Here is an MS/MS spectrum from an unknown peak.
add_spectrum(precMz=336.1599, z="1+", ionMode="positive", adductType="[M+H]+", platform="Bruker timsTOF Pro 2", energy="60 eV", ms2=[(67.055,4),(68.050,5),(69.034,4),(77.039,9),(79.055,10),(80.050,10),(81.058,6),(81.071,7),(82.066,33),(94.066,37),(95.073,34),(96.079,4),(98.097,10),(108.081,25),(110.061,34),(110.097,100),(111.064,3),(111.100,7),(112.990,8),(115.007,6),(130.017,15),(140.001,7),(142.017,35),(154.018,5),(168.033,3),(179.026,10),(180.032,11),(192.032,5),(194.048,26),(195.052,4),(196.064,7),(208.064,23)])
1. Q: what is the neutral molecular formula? C16H22ClN5O
2. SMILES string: Cc1nc(CN2CCC(CNc3ncc(Cl)cn3)CC2)oc1C
